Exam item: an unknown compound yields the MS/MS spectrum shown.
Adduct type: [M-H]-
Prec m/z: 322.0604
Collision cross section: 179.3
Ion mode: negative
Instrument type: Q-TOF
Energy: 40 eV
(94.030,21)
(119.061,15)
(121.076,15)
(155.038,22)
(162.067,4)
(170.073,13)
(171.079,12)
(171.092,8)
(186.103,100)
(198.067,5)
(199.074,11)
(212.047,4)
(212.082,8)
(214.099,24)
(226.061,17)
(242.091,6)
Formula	C14H14ClN3O4
Smiles	CC(C)c1ncc(Cl)c(C(=O)NCc2ccc(C(=O)O)o2)n1
Name	5-({[5-chloro-2-(propan-2-yl)pyrimidin-4-yl]formamido}methyl)furan-2-carboxylic acid
